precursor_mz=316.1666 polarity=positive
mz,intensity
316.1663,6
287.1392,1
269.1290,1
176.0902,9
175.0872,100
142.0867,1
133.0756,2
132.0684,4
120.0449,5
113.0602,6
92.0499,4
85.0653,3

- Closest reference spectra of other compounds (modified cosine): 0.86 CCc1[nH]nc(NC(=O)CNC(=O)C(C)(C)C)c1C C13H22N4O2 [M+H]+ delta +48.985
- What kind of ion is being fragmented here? [M+H]+
- Proposed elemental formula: C17H21N3O3
- For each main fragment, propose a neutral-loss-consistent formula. 175.0872 C10H11N2O+, 120.0449 C7H6NO+, 113.0602 C6H9O2+
- Substance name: 3-(aminomethyl)-N-[3-(5-methyl-1,3-oxazol-2-yl)phenyl]oxane-3-carboxamide
- Write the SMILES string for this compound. Cc1cnc(-c2cccc(NC(=O)C3(CN)CCCOC3)c2)o1
- Instrument: Bruker timsTOF Pro 2
- Which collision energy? stepped 20/40/60 eV
